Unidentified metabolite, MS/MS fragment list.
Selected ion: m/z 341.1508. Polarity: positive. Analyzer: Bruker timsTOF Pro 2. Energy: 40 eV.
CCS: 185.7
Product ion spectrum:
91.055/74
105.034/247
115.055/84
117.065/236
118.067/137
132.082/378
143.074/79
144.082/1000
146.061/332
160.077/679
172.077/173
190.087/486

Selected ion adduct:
[M+H]+
Predicted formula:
C19H20N2O4
Structure, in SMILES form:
O=C(O)c1ccc(CNC(=O)c2ccccc2N2CCOCC2)cc1
